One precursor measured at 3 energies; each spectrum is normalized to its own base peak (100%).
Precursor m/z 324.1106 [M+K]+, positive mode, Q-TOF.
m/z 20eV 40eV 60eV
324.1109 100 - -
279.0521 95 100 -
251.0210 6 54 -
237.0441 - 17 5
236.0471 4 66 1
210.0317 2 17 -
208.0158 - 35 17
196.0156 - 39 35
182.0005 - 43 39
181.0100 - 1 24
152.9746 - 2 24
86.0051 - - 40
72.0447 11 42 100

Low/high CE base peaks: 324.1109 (C16H19KN3O2+) / 72.0447 (C3H6NO+).
Fragment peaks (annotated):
279.0521 C14H12KN2O2+, 251.0210 C12H8KN2O2+, 237.0441 C12H10KN2O+, 236.0471 C13H11KNO+, 210.0317 C11H9KNO+, 208.0158 C11H7KNO+, 196.0156 C10H7KNO+, 182.0005 C9H5KNO+
Anyone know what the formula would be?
C16H19N3O2
SMILES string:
c1ccc(-c2cc(CN3CC(=O)N(C)C(C)C3)no2)cc1
